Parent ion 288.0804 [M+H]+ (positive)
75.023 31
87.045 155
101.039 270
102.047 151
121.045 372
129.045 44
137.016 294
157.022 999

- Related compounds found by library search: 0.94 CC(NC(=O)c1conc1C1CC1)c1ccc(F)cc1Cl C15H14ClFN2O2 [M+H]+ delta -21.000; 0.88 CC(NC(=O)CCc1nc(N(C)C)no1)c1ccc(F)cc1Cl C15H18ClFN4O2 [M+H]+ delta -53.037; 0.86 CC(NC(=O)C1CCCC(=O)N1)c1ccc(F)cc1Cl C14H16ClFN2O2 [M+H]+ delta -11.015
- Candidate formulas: C13H15ClFNO3 (+2.3 ppm), C9H8F3N7O (-3.9 ppm), C13H18ClNO2S (-5.4 ppm), C16H14ClNO2 (+6.3 ppm), C16H11F2NO2 (-9.3 ppm); 41 CHNOPSFCl formulas within 10 ppm
- Which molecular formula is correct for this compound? C13H15ClFNO3
- RDBE: 6
- Candidate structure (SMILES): CC(NC(=O)C1COCCO1)c1ccc(F)cc1Cl
- Instrument: Bruker timsTOF Pro 2
- Collision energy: 40 eV
- Collision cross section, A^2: 161.5
